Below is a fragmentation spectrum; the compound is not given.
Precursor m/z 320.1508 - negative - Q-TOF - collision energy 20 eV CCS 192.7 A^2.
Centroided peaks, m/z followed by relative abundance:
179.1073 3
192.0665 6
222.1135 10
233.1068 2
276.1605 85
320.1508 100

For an [M-H]- ion, the uncharged species has mass 320.1508 + 1.0073 = 321.1581 Da.
With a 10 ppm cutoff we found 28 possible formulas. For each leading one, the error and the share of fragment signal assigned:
C10H23N7O3S -0.7 ppm, 82%
C17H23NO5 +1.4 ppm, 98%
C15H25F2NO2S +2.1 ppm, 98%
Rather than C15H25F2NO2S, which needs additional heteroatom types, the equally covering C17H23NO5 is selected (+1.4 ppm, RDBE 7).
Peak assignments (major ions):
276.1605 C16H22NO3-, loss of carbon dioxide (CO2)
222.1135 C12H16NO3-, loss of C5H6O2
192.0665 C10H10NO3-, loss of C7H12O2
Fragment-to-structure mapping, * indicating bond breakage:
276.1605 *C1CCN(C(=O)c2ccc(OCCC)c(OCC)c2)C1
222.1135 *N(*)C(=O)c1ccc(OCCC)c(OCC)c1
Hence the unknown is CCCOc1ccc(C(=O)N2CCC(C(=O)O)C2)cc1OCC, corresponding to C17H23NO5.
